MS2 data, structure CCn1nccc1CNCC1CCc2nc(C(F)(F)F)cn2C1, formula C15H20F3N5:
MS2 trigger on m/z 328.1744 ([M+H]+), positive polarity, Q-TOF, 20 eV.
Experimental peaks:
large (30-100%):
328.175 [C15H21F3N5+],308.169 [C15H20F2N5+],288.162 [C15H19FN5+],109.076 [C6H9N2+]
small (0-5%):
268.156 [C15H18N5+]
